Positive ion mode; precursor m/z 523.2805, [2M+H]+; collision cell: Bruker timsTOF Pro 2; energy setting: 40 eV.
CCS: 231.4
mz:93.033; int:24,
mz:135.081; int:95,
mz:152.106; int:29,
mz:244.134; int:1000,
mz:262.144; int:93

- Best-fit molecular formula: C15H19NO3
- Can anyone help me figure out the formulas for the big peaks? 262.144 C15H20NO3+; 244.134 C15H18NO2+; 135.081 C9H11O+
- Translate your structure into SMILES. O=C(NC1CC2(C(=O)O)CC12)C1C2C3CCC(C3)C12
